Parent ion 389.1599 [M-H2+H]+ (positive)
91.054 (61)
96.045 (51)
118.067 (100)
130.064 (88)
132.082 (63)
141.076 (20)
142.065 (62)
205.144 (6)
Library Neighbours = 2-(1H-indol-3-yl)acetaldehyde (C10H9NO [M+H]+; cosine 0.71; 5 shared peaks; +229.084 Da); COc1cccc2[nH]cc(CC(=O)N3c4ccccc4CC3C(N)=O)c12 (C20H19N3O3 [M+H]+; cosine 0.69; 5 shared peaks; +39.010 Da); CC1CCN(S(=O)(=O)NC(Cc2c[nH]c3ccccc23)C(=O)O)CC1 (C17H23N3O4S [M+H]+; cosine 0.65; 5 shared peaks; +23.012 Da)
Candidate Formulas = C22H22N4O3 (-2.4 ppm), C13H30N2O9S (+2.7 ppm), C19H32Cl2N2S (+5.0 ppm), C12H20F6N8 (-8.3 ppm); 109 CHNOPSFCl formulas within 10 ppm
Formula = C22H22N4O3
Fragments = 142.065 C10H8N+; 132.082 C9H10N+; 130.064 C9H8N+; 118.067 C8H8N+; 96.045 C5H6NO+; 91.054 C7H7+
Smiles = O=C1NC(=O)C2(CC(C(=O)Nc3ccccc3CN3CCc4ccccc43)C2)N1
Instrument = Bruker timsTOF Pro 2
Collision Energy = 60 eV
Ccs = 190.4
